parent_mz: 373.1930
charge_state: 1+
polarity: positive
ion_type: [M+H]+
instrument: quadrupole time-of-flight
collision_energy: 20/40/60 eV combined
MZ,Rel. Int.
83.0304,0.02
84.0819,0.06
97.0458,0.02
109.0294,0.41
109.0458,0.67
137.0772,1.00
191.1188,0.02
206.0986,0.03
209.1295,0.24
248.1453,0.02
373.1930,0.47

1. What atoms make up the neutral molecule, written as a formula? C21H25FN2O3
2. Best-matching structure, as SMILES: Cc1occc1C(=O)NC1CCN(C(=O)C(C)(C)c2cccc(F)c2)CC1
3. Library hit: N-{1-[2-(3-fluorophenyl)-2-methylpropanoyl]piperidin-4-yl}-2-methylfuran-3-carboxamide
